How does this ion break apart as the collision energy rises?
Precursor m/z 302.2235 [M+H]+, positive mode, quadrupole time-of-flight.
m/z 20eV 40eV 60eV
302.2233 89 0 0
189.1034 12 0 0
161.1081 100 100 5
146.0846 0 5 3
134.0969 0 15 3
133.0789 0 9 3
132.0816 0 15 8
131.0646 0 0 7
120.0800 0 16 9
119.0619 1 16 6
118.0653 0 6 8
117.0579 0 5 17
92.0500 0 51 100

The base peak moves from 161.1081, C10H13N2+, at the lowest energy to 92.0500, C6H6N+, at the highest.
1. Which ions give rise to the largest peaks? 189.1034 C11H13N2O+, 161.1081 C10H13N2+, 134.0969 C9H12N+, 132.0816 C9H10N+, 120.0800 C8H10N+, 119.0619 C7H7N2+, 117.0579 C8H7N+, 92.0500 C6H6N+
2. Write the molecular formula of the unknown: C18H27N3O
3. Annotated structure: CCC1CCCCN1C(=O)CN(Cc1ccccn1)C1CC1
4. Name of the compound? 2-{cyclopropyl[(pyridin-2-yl)methyl]amino}-1-(2-ethylpiperidin-1-yl)ethan-1-one
